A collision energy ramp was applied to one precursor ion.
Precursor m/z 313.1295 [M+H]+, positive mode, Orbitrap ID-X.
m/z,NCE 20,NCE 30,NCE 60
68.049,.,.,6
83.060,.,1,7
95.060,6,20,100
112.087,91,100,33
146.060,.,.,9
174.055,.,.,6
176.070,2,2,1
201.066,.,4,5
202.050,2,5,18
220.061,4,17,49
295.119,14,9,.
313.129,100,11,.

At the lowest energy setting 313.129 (C16H17N4O3+) is the base peak; at the highest, 95.060 (C5H7N2+) is.
Major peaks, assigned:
295.119 C16H15N4O2+; 202.050 C11H8NO3+; 112.087 C5H10N3+; 95.060 C5H7N2+
So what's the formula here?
C16H16N4O3
What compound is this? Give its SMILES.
COc1ccc2c(=O)c(C(=O)NCCc3cnc[nH]3)c[nH]c2c1
